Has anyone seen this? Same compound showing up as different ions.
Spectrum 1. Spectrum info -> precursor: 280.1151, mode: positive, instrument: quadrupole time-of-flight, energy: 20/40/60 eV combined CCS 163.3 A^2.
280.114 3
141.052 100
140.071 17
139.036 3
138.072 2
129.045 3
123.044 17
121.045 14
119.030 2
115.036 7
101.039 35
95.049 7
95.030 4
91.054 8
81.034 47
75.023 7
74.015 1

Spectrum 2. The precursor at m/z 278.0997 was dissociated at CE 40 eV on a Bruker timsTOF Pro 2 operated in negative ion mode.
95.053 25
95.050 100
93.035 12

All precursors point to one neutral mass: 279.1078 from 280.1151 as [M+H]+; 279.1070 from 278.0997 as [M-H]-.
formula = C15H15F2NO2
fragments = from the [M+H]+ precursor, 141.052 C8H7F2+, 140.071 C7H10NO2+, 123.044 C7H7O2+, 101.039 C8H5+, 81.034 C5H5O+
smiles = c1ccc(CCC(=O)NC(C)c2ccc(F)c(F)c2)o1
